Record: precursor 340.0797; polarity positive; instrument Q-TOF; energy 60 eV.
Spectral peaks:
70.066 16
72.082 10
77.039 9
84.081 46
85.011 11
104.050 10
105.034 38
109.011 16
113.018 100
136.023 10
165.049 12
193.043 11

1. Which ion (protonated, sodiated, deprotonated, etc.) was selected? [M+H]+
2. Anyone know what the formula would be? C14H17N3O3S2
3. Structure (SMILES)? Cc1nnc(COc2ccccc2S(=O)(=O)N2CCCC2)s1
